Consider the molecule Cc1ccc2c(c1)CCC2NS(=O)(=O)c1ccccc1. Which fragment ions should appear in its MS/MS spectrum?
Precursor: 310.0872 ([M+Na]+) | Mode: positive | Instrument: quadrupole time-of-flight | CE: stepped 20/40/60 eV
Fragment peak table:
ProductMz         I assignment
 180.0090       100 C6H7NNaO2S+
 131.0857        75   C10H11+
 310.0874        55 C16H17NNaO2S+
  91.0538        34     C7H7+
 121.0660        22
 116.0622        18     C9H8+
 115.0539         9     C9H7+
 129.0711         8
